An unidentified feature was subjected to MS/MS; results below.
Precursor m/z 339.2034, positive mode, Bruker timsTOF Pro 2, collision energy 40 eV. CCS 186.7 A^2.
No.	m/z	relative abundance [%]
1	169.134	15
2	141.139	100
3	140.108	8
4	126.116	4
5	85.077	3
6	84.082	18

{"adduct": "[M+H]+", "formula": "C16H26N4O4", "smiles": "CCN1CCN(Cc2nnc(C3(OC)CCOC3)o2)C(C)(C)C1=O"}
